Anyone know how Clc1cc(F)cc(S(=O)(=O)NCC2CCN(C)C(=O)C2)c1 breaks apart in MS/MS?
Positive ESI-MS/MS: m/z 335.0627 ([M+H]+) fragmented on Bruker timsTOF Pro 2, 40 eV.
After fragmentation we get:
126.092, 1.00 "C7H12NO+"; 82.066, 0.63 "C5H8N+";
128.991, 0.55; 112.077, 0.33 "C6H10NO+";
110.061, 0.28; 125.108, 0.24 "C7H13N2+";
335.063, 0.24 "C13H17ClFN2O3S+"; 84.081, 0.23 "C5H10N+"
Collision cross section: 171.3
